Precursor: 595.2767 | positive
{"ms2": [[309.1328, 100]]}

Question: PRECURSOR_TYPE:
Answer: [2M+Na]+
Question: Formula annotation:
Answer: C15H18N4O2
Question: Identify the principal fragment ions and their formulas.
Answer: 309.1328 C15H18N4NaO2+
Question: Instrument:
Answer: Bruker timsTOF Pro 2
Question: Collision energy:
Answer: 20 eV
Question: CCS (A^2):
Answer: 237.0
